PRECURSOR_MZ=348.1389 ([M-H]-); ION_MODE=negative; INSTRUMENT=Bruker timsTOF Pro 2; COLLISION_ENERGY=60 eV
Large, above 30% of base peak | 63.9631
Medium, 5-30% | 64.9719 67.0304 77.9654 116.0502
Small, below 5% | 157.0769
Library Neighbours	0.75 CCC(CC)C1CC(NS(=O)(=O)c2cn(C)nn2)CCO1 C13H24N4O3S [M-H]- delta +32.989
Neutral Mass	349.1460
Formula	C17H23N3O3S
Fragments	116.0502 C8H6N-, 77.9654 NO2S-, 67.0304 C3H3N2-, 64.9719 HO2S-, 63.9631 O2S-
Smiles	O=S(=O)(CC1CCOCC1)NCc1ccc(Cn2cccn2)cc1
